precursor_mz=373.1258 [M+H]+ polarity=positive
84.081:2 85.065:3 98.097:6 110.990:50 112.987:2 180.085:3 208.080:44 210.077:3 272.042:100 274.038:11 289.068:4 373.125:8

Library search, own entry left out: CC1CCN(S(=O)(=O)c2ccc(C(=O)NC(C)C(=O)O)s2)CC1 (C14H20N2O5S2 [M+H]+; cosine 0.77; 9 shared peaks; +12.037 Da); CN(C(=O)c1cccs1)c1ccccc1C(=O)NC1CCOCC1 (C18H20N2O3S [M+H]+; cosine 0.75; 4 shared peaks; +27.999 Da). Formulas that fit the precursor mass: C17H20N6S2 (-1.5 ppm), C16H24N2O4S2 (+2.1 ppm), C10H19F6N4O2P (+9.5 ppm); 127 CHNOPSFCl formulas within 10 ppm. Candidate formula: C16H24N2O4S2. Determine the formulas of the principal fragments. 272.042 C11H14NO3S2+; 110.990 C5H3OS+; 98.097 C6H12N+. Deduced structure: CC1CCN(S(=O)(=O)c2ccc(C(=O)NCC3(C)COC3)s2)CC1. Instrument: Bruker timsTOF Pro 2. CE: 40 eV. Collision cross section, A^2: 193.2.
